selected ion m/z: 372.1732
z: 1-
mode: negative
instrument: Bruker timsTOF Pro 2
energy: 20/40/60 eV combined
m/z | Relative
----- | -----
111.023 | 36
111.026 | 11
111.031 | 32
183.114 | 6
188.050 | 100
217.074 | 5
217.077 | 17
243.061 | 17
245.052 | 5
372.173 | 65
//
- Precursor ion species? [M-H]-
- Which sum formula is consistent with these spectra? C20H24FN3O3
- Compound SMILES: CC1(C)CC(NC(=O)NCc2ccc(Oc3ccc(F)cc3)nc2)CCO1
